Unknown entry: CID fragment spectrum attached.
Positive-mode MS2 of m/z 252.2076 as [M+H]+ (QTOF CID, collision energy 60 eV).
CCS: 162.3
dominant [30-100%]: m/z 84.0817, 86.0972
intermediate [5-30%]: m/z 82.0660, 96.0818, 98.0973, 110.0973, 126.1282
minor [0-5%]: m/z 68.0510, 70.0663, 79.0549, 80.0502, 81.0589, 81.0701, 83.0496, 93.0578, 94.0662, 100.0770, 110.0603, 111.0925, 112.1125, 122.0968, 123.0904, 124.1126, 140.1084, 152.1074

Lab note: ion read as [M+H]+, so M = 252.2076 - 1.0073 = 251.2003 Da.
Against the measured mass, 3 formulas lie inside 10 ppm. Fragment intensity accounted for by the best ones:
C14H25N3O +2.2 ppm, 16%
C11H26FN3O2 -2.3 ppm, 0%
C7H22FN9 +8.4 ppm, 2%
Only C14H25N3O explains m/z 126.1282, assigning it to C8H16N+; C7H22FN9 does not.
Looks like C14H25N3O is the answer: fragments fit, +2.2 ppm, RDBE 4.
Fragment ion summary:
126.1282 C8H16N+, loss of C6H10N2O
110.0973 C7H12N+, loss of C7H14N2O
110.0603 C6H8NO+, loss of C8H18N2
98.0973 C6H12N+, loss of C8H14N2O
96.0818 C6H10N+, loss of C8H16N2O
86.0972 C5H12N+, loss of C9H14N2O
84.0817 C5H10N+, loss of C9H16N2O; tetrahydropyridinium (piperidine type)
82.0660 C5H8N+, loss of C9H18N2O
70.0663 C4H8N+, loss of C10H18N2O
Rough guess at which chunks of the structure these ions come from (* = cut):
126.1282 *C1CCCN(CCC)C1
110.0973 *CCN1CCCC(*)C1
110.0603 *C(=O)C1CCCN(*)C1
96.0818 *CN1CCCC(*)C1
Output: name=N-(1-cyanobutan-2-yl)-1-propylpiperidine-3-carboxamide; formula=C14H25N3O; smiles=C1C(C(=O)NC(CC)CC#N)CCCN1CCC
No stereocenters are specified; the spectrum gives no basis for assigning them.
